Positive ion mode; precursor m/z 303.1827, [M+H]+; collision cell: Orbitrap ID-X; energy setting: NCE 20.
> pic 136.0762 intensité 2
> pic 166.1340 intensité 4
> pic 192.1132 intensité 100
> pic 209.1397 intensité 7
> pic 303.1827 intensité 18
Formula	C16H22N4O2
Fragments	209.1397 C10H17N4O+; 192.1132 C10H14N3O+; 166.1340 C9H16N3+
Smiles	Cc1cc(C2CCCN(C(=O)NCCc3ccco3)C2)n[nH]1
